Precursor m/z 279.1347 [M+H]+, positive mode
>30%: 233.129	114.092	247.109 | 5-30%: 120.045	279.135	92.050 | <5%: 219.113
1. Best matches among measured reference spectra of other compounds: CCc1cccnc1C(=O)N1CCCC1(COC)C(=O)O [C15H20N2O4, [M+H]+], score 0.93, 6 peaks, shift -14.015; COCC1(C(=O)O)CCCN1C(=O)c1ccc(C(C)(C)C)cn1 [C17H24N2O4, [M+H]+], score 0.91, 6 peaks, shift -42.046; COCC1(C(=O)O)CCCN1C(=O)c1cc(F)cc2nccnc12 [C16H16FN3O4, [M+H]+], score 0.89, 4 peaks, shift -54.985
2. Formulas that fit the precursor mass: C7H15F5N6 (-1.5 ppm), C14H18N2O4 (+2.8 ppm), C8H19N6O3P (+6.5 ppm); 20 CHNOPSFCl formulas within 10 ppm
3. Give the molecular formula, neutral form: C14H18N2O4
4. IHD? 7
5. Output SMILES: c1ccc(C)c(C(=O)N2CCCC2(COC)C(=O)O)n1
6. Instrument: Bruker timsTOF Pro 2
7. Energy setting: 20 eV
8. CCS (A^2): 153.9
